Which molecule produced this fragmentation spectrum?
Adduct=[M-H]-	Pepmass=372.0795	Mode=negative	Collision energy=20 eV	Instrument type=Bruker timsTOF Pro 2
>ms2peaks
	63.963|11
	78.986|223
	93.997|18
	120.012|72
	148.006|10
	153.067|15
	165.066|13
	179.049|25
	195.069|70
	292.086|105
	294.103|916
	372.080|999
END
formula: C15H20ClN3O4S
smiles: CC(NS(C)(=O)=O)C(=O)N(C)C1CCN(c2ccccc2Cl)C1=O
